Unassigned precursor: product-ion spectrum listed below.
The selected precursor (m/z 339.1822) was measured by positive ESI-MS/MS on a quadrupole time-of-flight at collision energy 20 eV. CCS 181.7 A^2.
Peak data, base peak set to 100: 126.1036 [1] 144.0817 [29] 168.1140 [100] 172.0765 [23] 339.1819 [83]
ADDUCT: [M+H]+
NEUTRAL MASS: 338.1743
PRECURSOR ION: C19H23N4O2+
FRAGMENTS: 172.0765 C11H10NO+, 168.1140 C8H14N3O+, 144.0817 C10H10N+
FORMULA: C19H22N4O2
RDBE: 11
GROUPS: amide, benzene ring, indole, piperidine
SMILES: Cc1ccc2c(CC(=O)N3CCCC(c4noc(C)n4)C3)c[nH]c2c1
